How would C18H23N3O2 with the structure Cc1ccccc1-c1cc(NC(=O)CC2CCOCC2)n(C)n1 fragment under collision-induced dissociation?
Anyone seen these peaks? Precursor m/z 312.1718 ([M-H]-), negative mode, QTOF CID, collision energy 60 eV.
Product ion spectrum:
STRONG: m/z 171.0804, 184.0890 [C11H10N3-]
MEDIUM: m/z 142.0664 [C10H8N-], 182.0724 [C11H8N3-], 186.1046 [C11H12N3-], 198.0683 [C11H8N3O-]
WEAK: m/z 157.0760 [C10H9N2-]
